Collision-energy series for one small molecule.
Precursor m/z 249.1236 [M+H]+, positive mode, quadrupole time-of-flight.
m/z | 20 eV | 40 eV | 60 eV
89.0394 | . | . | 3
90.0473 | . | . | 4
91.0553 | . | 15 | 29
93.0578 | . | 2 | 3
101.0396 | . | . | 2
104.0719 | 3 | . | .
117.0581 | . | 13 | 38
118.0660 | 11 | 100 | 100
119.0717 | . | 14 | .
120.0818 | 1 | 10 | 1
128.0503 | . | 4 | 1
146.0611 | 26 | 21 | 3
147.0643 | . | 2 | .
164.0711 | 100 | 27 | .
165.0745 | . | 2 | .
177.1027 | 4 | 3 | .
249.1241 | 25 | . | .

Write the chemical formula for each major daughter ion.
146.0611 C9H8NO+, 118.0660 C8H8N+, 117.0581 C8H7N+, 91.0553 C7H7+
So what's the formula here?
C13H16N2O3
What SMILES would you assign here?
CC(C(=O)O)N(C)C(=O)C1CC1c1cccnc1
